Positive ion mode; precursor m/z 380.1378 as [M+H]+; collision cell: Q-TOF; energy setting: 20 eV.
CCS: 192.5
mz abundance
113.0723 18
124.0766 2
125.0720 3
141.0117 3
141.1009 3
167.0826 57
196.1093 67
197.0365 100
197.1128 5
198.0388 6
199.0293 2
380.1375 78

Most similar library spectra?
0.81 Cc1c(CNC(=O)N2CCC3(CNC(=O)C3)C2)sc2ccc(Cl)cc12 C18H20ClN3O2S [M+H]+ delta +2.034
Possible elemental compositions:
C15H23ClFN3O5 (-1.3 ppm), C18H22ClN3O4 (+1.7 ppm), C14H26N3O5PS (-6.7 ppm), C11H27FN3O6PS (-9.8 ppm); 113 CHNOPSFCl formulas within 10 ppm
Composition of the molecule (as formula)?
C18H22ClN3O4
Structural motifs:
lactam; urea; benzene ring; pyrrolidine; aryl chloride
Structure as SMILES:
C1CN(C(=O)NCc2cc(Cl)c3c(c2)OCCCO3)CC12CNC(=O)C2
